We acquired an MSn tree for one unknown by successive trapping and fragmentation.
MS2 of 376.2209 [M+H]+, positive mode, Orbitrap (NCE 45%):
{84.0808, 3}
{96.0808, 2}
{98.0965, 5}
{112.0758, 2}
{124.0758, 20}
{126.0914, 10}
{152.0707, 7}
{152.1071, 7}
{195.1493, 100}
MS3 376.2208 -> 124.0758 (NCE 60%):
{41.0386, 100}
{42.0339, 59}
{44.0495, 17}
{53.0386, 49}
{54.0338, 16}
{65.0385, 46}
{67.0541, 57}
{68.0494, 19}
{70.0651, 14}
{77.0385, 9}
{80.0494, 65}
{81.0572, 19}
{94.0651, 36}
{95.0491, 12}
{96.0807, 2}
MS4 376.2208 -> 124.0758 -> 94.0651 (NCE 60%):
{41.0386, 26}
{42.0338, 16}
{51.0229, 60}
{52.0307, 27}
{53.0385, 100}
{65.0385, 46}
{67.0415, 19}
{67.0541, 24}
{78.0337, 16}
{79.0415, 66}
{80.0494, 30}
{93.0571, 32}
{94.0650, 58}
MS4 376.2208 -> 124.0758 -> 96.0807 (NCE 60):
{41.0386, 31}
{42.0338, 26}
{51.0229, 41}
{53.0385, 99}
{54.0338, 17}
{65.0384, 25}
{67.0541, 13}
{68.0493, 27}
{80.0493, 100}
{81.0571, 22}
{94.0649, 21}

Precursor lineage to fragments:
C18H29F3N3O2+ -(C11H19F3N2O)-> C7H10NO+ -(CH2O)-> C6H8N+
C18H29F3N3O2+ -(C11H19F3N2O)-> C7H10NO+ -(CO)-> C6H10N+
Assigned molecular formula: C18H28F3N3O2. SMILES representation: C1(C(F)(F)F)CCCN(C(=O)CN2CCCC(C(=O)NCC3CC3)C2)C1.
